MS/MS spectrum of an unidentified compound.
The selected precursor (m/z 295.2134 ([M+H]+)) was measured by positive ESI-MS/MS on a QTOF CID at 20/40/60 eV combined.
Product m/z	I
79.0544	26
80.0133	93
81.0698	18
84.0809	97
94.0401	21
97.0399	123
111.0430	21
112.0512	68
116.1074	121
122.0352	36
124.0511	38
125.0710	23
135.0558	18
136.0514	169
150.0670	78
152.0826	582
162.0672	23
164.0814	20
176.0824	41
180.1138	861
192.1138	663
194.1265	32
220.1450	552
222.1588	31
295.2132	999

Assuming [M+H]+, subtracting the adduct gives 295.2134 - 1.0073 = 294.2061 Da for the neutral.
10 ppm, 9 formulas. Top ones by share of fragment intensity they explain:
C8H26N10S -0.5 ppm, 87%
C15H26N4O2 +1.9 ppm, 98%
C13H31N2O3P -3.8 ppm, 89%
C10H27ClN8 +4.8 ppm, 91%
The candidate C15H26N4O2 wins on explained fragment intensity; error +1.9 ppm, RDBE 5.
Interpretation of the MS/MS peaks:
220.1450 C12H18N3O+, loss of C3H9NO
192.1138 C10H14N3O+, loss of C5H13NO
180.1138 C9H14N3O+, loss of C6H13NO
152.0826 C7H10N3O+, loss of C8H17NO
136.0514 C6H6N3O+, loss of C9H21NO
116.1074 C6H14NO+, loss of C9H13N3O
97.0399 C4H5N2O+, loss of C11H22N2O
Annotated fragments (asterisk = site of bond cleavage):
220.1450 *C(C)CN(CC(*)C)c1ccc(OCC)nn1
136.0514 *N(*)c1ccc(OCC)nn1
97.0399 *Oc1ccc(*)nn1
Formula C15H26N4O2 - structure CCOc1ccc(N2CC(C)N(CCOC)C(C)C2)nn1.
